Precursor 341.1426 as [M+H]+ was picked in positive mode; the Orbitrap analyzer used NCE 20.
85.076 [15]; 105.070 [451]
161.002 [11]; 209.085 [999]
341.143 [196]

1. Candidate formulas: C14H25FO6S (-0.8 ppm), C7H20ClF3N8O2 (+1.0 ppm), C18H20N4OS (-1.3 ppm); 29 CHNOPSFCl formulas within 5 ppm
2. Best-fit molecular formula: C18H20N4OS
3. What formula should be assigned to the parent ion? C18H21N4OS+
4. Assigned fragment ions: 209.085 C9H13N4S+; 105.070 C8H9+
5. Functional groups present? amide; nitrile; benzene ring; piperazine
6. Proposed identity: 3-methyl-5-{4-[2-(4-methylphenyl)acetyl]piperazin-1-yl}-1,2-thiazole-4-carbonitrile
7. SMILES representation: Cc1ccc(CC(=O)N2CCN(c3snc(C)c3C#N)CC2)cc1
